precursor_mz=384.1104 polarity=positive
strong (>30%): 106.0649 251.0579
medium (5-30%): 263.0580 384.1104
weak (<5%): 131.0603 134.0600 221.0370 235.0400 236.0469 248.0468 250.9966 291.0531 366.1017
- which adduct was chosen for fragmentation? [M+H]+
- Monoisotopic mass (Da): 383.1037
- Formula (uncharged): C20H18ClN3O3
- Structure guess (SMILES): COc1ccc(-c2ccc(C=NNC(=O)CNc3ccccc3)o2)cc1Cl
- Instrument: Orbitrap ID-X
- CE: 20% (normalized)
